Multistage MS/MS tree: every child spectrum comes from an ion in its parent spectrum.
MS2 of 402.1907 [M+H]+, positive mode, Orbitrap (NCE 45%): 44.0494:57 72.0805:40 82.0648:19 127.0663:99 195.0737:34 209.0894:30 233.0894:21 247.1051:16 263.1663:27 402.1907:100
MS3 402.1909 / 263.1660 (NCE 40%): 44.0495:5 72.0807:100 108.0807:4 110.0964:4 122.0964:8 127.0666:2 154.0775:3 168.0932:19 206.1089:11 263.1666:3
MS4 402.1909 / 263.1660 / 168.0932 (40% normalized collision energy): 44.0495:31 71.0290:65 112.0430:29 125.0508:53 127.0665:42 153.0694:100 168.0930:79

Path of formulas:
C18H24F4N5O+, minus C4H4F3NO gives C14H20FN4+, minus C6H9N gives C8H11FN3+
FORMULA: C18H23F4N5O
SMILES: CCc1ncnc(N2CC3CN(C4CCN(CC(F)(F)F)C4=O)CC3C2)c1F
